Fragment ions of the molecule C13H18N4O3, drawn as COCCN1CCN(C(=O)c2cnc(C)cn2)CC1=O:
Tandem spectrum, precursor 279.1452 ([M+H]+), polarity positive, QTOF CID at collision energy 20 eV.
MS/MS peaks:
mz: 126.0787,164.0821,219.1237,247.1195,279.1458
rel_int: 18,19,4,100,52
annotation: C6H10N2O+,C8H10N3O+,C11H15N4O+,C12H15N4O2+,C13H19N4O3+
